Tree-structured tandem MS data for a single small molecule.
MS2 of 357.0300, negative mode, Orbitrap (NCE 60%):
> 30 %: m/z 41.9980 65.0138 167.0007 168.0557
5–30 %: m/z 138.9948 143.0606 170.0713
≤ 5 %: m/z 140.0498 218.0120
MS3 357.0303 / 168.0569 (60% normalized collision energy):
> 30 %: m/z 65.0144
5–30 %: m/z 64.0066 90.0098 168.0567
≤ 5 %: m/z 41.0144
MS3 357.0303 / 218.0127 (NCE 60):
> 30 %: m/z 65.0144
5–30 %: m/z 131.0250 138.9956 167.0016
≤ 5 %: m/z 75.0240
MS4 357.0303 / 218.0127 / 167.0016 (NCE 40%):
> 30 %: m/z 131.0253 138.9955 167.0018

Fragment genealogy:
C17H11Cl2N4O-, minus C7H5Cl2NO gives C10H6N3-
- Adduct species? [M-H]-
- Elemental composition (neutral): C17H12Cl2N4O
- Suggested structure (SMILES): O=C(NN=Cc1cn[nH]c1-c1ccccc1)c1ccc(Cl)cc1Cl
